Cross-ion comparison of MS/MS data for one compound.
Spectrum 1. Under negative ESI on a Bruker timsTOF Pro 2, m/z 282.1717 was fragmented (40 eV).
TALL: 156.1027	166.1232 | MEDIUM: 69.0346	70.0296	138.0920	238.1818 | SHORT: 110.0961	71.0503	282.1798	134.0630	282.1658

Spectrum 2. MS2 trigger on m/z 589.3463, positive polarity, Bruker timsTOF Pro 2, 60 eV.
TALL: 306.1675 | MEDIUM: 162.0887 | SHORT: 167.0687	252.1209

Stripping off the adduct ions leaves 283.1790 from 282.1717 as [M-H]-; 283.1785 from 589.3463 as [2M+Na]+.
Q: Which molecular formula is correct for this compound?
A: C15H25NO4
Q: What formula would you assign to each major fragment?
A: from the [2M+Na]+ precursor, 306.1675 C15H25NNaO4+, 162.0887 C8H13NNaO+
Q: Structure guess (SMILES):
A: C1CC1COC(C)C(=O)N1CCCCC1CCC(=O)O
